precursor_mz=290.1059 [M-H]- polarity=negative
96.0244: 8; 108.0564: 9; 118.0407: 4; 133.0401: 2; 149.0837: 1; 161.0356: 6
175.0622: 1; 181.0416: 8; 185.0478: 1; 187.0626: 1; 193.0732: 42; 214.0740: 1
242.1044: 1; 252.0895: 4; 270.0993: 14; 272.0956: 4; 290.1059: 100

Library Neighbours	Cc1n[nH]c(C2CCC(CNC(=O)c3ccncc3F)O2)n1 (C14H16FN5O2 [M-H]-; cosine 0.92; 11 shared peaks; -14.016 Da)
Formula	C13H14FN5O2
Groups	amide; pyridine; aryl fluoride
Smiles	O=C(NCC1CCC(c2ncn[nH]2)O1)c1ccncc1F
Name	3-fluoro-N-{[(2R,5S)-5-(1H-1,2,4-triazol-5-yl)oxolan-2-yl]methyl}pyridine-4-carboxamide
Instrument	Bruker timsTOF Pro 2
Collision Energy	20 eV
Ccs	162.4
